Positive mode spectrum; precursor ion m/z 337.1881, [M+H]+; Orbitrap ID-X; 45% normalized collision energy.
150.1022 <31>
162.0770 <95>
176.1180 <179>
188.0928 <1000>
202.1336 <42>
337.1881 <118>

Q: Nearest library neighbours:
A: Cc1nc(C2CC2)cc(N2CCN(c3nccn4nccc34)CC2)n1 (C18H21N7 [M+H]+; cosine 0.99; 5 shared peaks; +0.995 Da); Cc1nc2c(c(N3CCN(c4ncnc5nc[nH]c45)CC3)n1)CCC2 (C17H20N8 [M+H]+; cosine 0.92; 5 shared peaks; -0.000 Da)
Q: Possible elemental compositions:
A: C13H25FN4O5 (-0.2 ppm), C17H20N8 (-0.8 ppm), C14H29FN4S2 (-2.8 ppm), C16H32O3S2 (+4.6 ppm), C16H24F4N2O (-4.9 ppm); 13 CHNOPSFCl formulas within 5 ppm
Q: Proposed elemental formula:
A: C17H20N8
Q: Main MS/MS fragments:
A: 202.1336 C12H16N3+; 188.0928 C9H10N5+; 176.1180 C10H14N3+; 162.0770 C7H8N5+; 150.1022 C8H12N3+
Q: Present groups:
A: piperazine; pyrazole; pyrimidine
Q: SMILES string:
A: Cc1cc(N2CCN(c3ncnc4[nH]ncc34)CC2)nc(C2CC2)n1
